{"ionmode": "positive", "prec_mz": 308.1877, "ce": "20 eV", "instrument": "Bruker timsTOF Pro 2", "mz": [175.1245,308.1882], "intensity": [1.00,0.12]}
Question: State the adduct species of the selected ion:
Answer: [M+H]+
Question: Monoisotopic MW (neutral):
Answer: 307.1797
Question: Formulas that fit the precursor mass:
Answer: C18H21N5 (+2.4 ppm), C17H26ClN3 (-3.6 ppm), C16H31Cl2N (-9.5 ppm); 16 CHNOPSFCl formulas within 10 ppm
Question: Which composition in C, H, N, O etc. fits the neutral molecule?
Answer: C18H21N5
Question: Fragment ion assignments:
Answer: 175.1245 C11H15N2+
Question: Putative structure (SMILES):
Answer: CN(c1ccc(C#N)cn1)C1CCN(Cc2ccncc2)CC1
